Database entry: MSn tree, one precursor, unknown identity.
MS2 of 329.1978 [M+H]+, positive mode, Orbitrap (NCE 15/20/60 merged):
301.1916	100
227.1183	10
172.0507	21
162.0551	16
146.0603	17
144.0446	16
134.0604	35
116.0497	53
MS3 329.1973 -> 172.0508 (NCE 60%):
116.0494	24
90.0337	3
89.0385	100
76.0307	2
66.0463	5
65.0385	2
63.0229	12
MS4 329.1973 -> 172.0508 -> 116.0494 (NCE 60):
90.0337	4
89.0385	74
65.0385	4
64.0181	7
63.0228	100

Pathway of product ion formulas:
C18H25N4O2+ -(C9H19NO)-> C9H6N3O+ -(CN2O)-> C8H6N+
What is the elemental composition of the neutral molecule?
C18H24N4O2
Structure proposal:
CC(C)COC1CCN(C(=O)c2ccccc2-n2ccnn2)CC1
